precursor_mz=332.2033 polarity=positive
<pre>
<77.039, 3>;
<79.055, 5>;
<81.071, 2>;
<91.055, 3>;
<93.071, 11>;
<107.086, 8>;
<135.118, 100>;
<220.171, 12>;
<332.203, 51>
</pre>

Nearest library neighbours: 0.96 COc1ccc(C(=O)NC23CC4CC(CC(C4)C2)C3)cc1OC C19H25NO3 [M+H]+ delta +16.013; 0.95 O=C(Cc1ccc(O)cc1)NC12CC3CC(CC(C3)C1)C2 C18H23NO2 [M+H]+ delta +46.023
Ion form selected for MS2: [M+H]+
Give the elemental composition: C20H26FNO2
Canonical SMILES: O=C(CCCOc1ccc(F)cc1)NC12CC3CC(CC(C3)C1)C2
MS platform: Bruker timsTOF Pro 2
Collision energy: 20/40/60 eV combined
